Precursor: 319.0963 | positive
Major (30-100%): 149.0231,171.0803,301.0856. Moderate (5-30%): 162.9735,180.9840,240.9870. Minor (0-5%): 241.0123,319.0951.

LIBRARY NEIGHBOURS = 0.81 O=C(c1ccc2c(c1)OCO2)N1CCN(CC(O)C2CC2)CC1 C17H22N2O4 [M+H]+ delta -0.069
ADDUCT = [M+H]+
NEUTRAL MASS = 318.0892
CANDIDATE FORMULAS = C20H14O4 (-0.6 ppm), C21H15FS (+3.7 ppm), C11H23ClO6S (-4.3 ppm), C13H11F5N4 (-4.3 ppm); 40 CHNOPSFCl formulas within 5 ppm
FORMULA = C20H14O4
FRAGMENTS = 301.0856 C20H13O3+, 171.0803 C12H11O+, 149.0231 C8H5O3+
NEUTRAL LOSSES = H2O (water) to 301.0856
SMILES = O=C(O)c1ccccc1C(=O)c1ccc(O)c(-c2ccccc2)c1
NAME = Fendizoic acid
INSTRUMENT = Orbitrap ID-X
COLLISION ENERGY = 15% (normalized)
